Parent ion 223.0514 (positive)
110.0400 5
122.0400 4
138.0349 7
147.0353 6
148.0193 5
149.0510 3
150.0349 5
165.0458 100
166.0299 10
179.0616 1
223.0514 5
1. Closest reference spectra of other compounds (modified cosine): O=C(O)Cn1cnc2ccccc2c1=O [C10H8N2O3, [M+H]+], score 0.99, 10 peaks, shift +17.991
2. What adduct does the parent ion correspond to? [M+H]+
3. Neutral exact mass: 222.0441
4. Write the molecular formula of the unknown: C10H7FN2O3
5. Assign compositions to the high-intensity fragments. 165.0458 C8H6FN2O+; 148.0193 C8H3FNO+; 147.0353 C8H4FN2+
6. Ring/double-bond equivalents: 8
7. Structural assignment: Fc1ccc2ncn(CC(=O)O)c(=O)c2c1
8. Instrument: Orbitrap ID-X
9. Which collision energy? NCE 45%
